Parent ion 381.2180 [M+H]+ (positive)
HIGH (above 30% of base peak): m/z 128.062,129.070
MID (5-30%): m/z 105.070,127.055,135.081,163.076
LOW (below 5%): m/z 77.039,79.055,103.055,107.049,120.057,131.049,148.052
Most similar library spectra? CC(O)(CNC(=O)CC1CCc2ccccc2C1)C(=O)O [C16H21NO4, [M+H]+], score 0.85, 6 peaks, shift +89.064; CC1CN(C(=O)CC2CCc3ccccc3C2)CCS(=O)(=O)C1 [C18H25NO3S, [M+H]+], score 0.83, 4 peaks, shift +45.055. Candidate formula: C23H28N2O3. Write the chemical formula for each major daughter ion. 163.076 C10H11O2+, 135.081 C9H11O+, 129.070 C10H9+, 128.062 C10H8+, 127.055 C10H7+. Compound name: N-{[2-(dimethylamino)-2,3-dihydro-1H-inden-2-yl]methyl}-6-methoxy-3,4-dihydro-2H-1-benzopyran-3-carboxamide. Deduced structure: COc1ccc2c(c1)CC(C(=O)NCC1(N(C)C)Cc3ccccc3C1)CO2. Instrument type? Bruker timsTOF Pro 2. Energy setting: 60 eV. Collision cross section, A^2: 188.1.
